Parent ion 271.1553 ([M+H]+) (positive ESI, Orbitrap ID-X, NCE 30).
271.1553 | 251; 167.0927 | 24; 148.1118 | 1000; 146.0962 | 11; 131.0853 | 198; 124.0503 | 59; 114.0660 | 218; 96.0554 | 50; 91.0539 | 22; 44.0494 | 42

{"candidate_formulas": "C15H18N4O (-0.1 ppm), C7H20ClFN8 (-1.2 ppm), C7H22N6O3S (+2.3 ppm), C12H19FN4O2 (-4.4 ppm), C10H18F4N4 (+4.7 ppm); 8 CHNOPSFCl formulas within 5 ppm", "formula": "C15H18N4O", "fragments": "148.1118 C10H14N+, 131.0853 C10H11+, 124.0503 C5H6N3O+, 96.0554 C4H6N3+, 44.0494 C2H6N+", "smiles": "Cc1nc(CC(=O)N2Cc3ccccc3CC2C)n[nH]1"}
